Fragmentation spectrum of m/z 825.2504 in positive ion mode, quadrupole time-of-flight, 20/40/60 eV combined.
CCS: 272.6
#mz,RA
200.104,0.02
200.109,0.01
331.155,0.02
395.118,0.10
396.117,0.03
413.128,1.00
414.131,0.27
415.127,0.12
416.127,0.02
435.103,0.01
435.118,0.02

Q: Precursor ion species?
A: [2M+H]+
Q: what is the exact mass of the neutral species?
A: 412.1205
Q: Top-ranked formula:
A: C20H20N4O4S
Q: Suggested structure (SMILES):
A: Cc1cc(C(=O)O)cc(S(=O)(=O)Nc2cccc(-c3nnc4n3CCC4)c2)c1C
